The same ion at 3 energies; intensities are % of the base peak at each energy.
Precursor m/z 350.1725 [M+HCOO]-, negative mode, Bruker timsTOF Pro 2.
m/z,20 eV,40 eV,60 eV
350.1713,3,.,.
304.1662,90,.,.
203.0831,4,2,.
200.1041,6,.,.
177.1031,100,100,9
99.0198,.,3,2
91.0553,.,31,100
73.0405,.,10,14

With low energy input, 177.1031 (C10H13N2O-) is the prominent product ion; with high energy input, 91.0553 (C7H7-) is.
Q: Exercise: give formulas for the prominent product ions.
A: 304.1662 C16H22N3O3-, 177.1031 C10H13N2O-, 91.0553 C7H7-, 73.0405 C2H5N2O-
Q: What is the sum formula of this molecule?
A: C16H23N3O3
Q: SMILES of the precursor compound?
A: O=C(CNC(=O)NCC1CCCO1)NCCc1ccccc1
